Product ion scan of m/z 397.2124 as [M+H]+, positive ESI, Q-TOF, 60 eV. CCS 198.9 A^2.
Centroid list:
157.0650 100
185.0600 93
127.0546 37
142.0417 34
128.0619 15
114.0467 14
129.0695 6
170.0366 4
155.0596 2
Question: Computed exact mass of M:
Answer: 396.2049
Question: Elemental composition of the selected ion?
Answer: C23H29N2O4+
Question: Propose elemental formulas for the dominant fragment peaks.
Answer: 185.0600 C12H9O2+, 157.0650 C11H9O+, 127.0546 C10H7+
Question: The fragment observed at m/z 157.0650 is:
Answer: C11H9O+
Question: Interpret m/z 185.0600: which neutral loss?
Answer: C11H20N2O2
Question: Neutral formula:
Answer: C23H28N2O4
Question: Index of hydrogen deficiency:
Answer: 11
Question: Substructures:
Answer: amide; methoxy; benzene ring; piperidine; morpholine
Question: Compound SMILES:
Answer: C1COC(C)CN1C(=O)C1CCCN(C(=O)c2ccc(OC)c3ccccc23)C1
Question: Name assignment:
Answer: 4-[1-(4-methoxynaphthalene-1-carbonyl)piperidine-3-carbonyl]-2-methylmorpholine
